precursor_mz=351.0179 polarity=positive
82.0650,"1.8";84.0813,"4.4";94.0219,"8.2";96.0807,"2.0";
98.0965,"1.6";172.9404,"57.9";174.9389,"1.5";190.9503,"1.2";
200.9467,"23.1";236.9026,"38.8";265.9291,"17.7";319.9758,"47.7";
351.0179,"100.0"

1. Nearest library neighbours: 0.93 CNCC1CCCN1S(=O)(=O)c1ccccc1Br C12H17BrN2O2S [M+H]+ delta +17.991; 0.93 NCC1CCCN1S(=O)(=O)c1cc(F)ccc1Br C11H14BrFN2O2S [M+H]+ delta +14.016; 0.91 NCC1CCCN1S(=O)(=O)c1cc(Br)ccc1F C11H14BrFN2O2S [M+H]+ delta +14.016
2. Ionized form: [M+H]+
3. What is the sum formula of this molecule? C12H16BrFN2O2S
4. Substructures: secondary amine, sulfonamide, benzene ring, pyrrolidine, aryl fluoride, aryl bromide
5. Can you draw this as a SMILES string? CNCC1CCCN1S(=O)(=O)c1ccc(F)c(Br)c1
6. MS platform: Bruker timsTOF Pro 2
7. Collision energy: 20/40/60 eV combined
8. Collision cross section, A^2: 170.2
